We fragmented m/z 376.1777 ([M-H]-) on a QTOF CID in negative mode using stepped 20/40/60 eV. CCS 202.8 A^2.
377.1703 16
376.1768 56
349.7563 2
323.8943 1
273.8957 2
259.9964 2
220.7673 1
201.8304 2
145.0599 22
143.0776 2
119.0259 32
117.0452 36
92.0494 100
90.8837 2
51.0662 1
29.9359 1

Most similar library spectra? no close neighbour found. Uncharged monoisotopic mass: 377.1852. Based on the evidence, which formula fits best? C21H23N5O2. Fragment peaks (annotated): 92.0494 C6H6N-. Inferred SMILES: CCCN(CC(=O)Nc1ccccc1C)C(=O)c1cnn(-c2ccccc2)n1.
